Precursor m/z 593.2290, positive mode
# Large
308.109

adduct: [2M+Na]+
formula: C11H18F3NO4
instrument: Bruker timsTOF Pro 2
collision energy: 20 eV
ccs: 232.7
